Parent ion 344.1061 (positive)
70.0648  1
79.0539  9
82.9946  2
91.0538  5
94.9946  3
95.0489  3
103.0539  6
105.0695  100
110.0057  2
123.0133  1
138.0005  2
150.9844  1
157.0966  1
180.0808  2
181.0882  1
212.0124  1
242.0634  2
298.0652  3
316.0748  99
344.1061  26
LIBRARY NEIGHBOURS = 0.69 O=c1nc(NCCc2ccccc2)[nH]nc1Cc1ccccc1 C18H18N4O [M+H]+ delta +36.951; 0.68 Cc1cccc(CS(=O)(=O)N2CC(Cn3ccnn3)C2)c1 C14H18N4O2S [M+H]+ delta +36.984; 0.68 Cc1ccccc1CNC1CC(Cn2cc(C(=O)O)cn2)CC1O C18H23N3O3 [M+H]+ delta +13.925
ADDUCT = [M+H]+
FORMULA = C17H17N3O3S
FRAGMENTS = 316.0748 C15H14N3O3S+; 105.0695 C8H9+; 103.0539 C8H7+; 91.0538 C7H7+; 79.0539 C6H7+
DIAGNOSTIC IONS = 91.0538 = benzyl/tropylium
RDBE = 11
NAME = ethyl 5-methyl-4-oxo-3-(2-phenylethyl)-3,4-dihydrothieno[3,4-d][1,2,3]triazine-7-carboxylate
SMILES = CCOC(=O)c1sc(C)c2c(=O)n(CCc3ccccc3)nnc12
INSTRUMENT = Orbitrap ID-X
COLLISION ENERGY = stepped or merged NCE 20/30/60
